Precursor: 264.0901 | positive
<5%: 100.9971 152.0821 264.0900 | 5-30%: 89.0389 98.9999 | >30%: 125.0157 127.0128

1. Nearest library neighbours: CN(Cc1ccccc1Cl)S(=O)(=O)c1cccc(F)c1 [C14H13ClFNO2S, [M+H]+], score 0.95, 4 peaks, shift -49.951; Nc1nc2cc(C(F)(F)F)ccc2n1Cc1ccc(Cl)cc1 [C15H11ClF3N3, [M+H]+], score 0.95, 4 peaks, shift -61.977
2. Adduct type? [M+H]+
3. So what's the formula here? C13H14ClN3O
4. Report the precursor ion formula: C13H15ClN3O+
5. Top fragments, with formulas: 125.0157 C7H6Cl+, 89.0389 C7H5+
6. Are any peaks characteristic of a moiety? 125.0157 = chlorobenzyl
7. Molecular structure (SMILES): CCC(=O)Nc1cnn(Cc2ccc(Cl)cc2)c1
8. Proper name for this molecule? N-{1-[(4-chlorophenyl)methyl]-1H-pyrazol-4-yl}propanamide
9. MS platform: Bruker timsTOF Pro 2
10. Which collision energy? stepped 20/40/60 eV
11. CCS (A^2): 164.7
